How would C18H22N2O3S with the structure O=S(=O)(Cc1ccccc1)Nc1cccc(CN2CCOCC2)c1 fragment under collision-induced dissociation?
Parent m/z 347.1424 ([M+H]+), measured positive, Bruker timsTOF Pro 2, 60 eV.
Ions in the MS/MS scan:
65.0386 3 C5H5+
77.0390 3 C6H5+
78.0465 14 C6H6+
91.0545 100 C7H7+
104.0501 3 C7H6N+
105.0575 3 C7H7N+
106.0655 3 C7H8N+
130.0656 5 C9H8N+
141.0703 4 C11H9+
153.0700 3
154.0659 6
154.0789 3
165.0709 3
167.0772 6
168.0822 5
178.0785 10
180.0817 28
192.0814 6
193.0886 5
194.0975 50
CCS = 174.0
